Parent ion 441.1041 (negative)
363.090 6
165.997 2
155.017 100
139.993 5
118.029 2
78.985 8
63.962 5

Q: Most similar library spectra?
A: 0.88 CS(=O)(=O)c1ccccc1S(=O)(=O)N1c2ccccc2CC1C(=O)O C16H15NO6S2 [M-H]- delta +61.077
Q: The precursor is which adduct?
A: [M-H]-
Q: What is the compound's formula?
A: C21H19FN4O4S
Q: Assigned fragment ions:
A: 155.017 C7H7O2S-, 78.985 CH3O2S-, 63.962 O2S-
Q: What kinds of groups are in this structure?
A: imide; sulfone; urea; benzene ring; pyrazole; aryl fluoride
Q: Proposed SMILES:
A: c1(CN2C(=O)NC(C)(c3ccc(S(C)(=O)=O)cc3)C2=O)ccn(-c2ccccc2F)n1
Q: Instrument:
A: Orbitrap ID-X
Q: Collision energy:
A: 60% (normalized)
